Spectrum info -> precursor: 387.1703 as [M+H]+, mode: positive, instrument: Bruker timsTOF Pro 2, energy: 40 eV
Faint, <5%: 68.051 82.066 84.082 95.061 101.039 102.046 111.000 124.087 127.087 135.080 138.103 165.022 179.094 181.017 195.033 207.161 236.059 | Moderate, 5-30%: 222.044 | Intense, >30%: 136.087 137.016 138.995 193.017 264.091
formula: C19H23ClN6O
smiles: CCCN(Cc1nnc(-c2ccccc2Cl)o1)Cc1nnc(C2CC2)n1C
